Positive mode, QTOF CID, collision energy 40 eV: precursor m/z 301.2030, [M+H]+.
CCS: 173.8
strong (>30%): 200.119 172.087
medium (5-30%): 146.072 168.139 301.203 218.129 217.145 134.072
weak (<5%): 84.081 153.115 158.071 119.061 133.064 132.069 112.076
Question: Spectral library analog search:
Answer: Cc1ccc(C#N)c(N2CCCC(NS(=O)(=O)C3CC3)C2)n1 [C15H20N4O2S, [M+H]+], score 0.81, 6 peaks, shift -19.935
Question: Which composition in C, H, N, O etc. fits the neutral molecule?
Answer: C17H24N4O
Question: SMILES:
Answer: C1(NC(=O)C(C)(C)C)CCCN(c2nc3ccccc3[nH]2)C1
